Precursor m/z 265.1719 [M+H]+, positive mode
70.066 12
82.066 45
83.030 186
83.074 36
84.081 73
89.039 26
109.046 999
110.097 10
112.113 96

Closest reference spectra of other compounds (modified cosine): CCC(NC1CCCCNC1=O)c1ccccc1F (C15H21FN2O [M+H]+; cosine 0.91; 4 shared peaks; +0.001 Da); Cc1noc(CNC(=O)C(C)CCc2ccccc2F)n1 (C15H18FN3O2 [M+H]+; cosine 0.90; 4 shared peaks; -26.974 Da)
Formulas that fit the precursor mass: C17H25Cl (+0.5 ppm), C15H21FN2O (+3.1 ppm), C15H24N2S (-5.3 ppm), C18H20N2 (+7.5 ppm); 10 CHNOPSFCl formulas within 10 ppm
What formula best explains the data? C15H21FN2O
Best-matching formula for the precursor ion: C15H22FN2O+
Give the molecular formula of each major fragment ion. 112.113 C7H14N+; 109.046 C7H6F+; 84.081 C5H10N+
Proposed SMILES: C(C)(N)C1CCCN(C(=O)Cc2cccc(F)c2)C1
MS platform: Bruker timsTOF Pro 2
Which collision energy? 60 eV
CCS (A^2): 158.9
